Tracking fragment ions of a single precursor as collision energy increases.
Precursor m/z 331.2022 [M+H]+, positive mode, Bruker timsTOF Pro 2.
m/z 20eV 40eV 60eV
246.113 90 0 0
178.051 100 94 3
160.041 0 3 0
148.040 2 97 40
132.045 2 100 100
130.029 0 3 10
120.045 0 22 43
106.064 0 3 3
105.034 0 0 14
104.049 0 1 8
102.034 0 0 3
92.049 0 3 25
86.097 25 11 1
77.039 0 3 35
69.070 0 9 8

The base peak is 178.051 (C9H8NO3+) when the collision energy is low and 132.045 (C8H6NO+) when it is high.
Assign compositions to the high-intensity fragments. 246.113 C14H16NO3+; 178.051 C9H8NO3+; 148.040 C8H6NO2+; 132.045 C8H6NO+; 120.045 C7H6NO+; 105.034 C7H5O+; 92.049 C6H6N+; 86.097 C5H12N+
Which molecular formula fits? C19H26N2O3
Title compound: N-cyclopentyl-2-[2-(cyclopentyloxy)acetamido]benzamide
Resolved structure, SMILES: O=C(COC1CCCC1)Nc1ccccc1C(=O)NC1CCCC1
